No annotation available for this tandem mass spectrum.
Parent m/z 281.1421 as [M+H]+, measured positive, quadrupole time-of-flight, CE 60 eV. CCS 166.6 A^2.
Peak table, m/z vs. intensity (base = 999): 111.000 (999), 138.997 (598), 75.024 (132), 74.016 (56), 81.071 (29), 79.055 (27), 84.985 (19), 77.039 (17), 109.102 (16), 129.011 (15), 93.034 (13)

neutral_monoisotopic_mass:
280.1342
Main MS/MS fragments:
111.000 C6H4Cl+, 75.024 C6H3+, 74.016 C6H2+
Which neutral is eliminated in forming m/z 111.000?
C9H18N2O
Suggest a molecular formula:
C15H21ClN2O
Substructure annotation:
amide; primary amine; benzene ring; aryl chloride
Q: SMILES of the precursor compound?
NC1(CNC(=O)c2ccccc2Cl)CCCCCC1
